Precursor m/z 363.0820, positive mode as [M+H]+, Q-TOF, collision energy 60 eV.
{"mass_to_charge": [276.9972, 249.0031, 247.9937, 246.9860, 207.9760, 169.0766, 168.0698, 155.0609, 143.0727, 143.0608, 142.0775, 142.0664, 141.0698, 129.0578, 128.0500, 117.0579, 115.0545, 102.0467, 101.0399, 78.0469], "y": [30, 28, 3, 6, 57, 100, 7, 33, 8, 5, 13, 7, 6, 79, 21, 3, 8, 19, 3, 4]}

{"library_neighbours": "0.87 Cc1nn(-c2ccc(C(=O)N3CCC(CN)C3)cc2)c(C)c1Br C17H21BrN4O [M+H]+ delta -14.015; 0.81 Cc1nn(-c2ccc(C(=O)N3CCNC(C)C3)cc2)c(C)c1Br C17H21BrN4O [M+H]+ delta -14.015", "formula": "C16H19BrN4O", "fragments": "276.9972 C12H10BrN2O+, 249.0031 C11H10BrN2+, 169.0766 C11H9N2+, 155.0609 C10H7N2+, 129.0578 C9H7N+", "smiles": "Cc1nn(-c2ccc(C(=O)N3CCC(N)C3)cc2)c(C)c1Br"}
